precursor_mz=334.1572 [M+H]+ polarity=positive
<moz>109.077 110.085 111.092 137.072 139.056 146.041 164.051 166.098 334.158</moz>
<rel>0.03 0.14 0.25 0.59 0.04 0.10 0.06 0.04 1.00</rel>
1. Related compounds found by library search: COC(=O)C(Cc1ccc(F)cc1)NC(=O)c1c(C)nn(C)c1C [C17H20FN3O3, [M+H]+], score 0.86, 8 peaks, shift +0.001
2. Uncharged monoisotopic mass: 333.1489
3. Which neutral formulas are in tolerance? C15H25FNO4P (-1.8 ppm), C17H20FN3O3 (+3.2 ppm), C8H25FN7O2PS (-3.9 ppm); 48 CHNOPSFCl formulas within 10 ppm
4. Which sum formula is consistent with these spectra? C17H20FN3O3
5. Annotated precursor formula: C17H21FN3O3+
6. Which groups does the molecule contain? ester; amide; methoxy; benzene ring; pyrazole; aryl fluoride
7. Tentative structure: COC(=O)C(CNC(=O)c1c(C)nn(C)c1C)c1ccc(F)cc1
8. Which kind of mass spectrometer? Bruker timsTOF Pro 2
9. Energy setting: stepped 20/40/60 eV
10. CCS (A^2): 180.7
